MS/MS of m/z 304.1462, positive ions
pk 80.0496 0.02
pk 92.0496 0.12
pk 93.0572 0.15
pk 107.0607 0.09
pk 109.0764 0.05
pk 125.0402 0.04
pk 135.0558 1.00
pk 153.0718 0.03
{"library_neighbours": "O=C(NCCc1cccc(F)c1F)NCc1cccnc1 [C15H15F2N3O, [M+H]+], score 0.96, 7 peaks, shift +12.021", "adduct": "[M+H]+", "formula": "C16H18FN3O2", "precursor_ion": "C16H19FN3O2+", "fragments": "135.0558 C7H7N2O+; 125.0402 C7H6FO+; 109.0764 C6H9N2+; 107.0607 C6H7N2+; 93.0572 C6H7N+; 92.0496 C6H6N+", "smiles": "CC(COc1ccccc1F)NC(=O)NCc1cccnc1", "instrument": "Bruker timsTOF Pro 2", "collision_energy": "40 eV", "ccs": "166.9"}
